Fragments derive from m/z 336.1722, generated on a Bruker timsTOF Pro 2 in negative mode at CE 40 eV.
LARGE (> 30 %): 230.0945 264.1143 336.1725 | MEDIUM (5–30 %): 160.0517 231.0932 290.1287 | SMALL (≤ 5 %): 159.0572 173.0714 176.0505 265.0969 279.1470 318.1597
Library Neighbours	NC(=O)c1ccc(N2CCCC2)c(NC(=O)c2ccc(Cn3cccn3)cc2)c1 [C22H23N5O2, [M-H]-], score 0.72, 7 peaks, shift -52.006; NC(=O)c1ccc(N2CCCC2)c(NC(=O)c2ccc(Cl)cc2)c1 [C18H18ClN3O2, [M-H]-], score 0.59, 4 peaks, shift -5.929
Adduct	[M-H]-
Formula	C20H23N3O2
Rdbe	11
Smiles	Cc1ccc(C)c(C(=O)Nc2cc(C(N)=O)ccc2N2CCCC2)c1
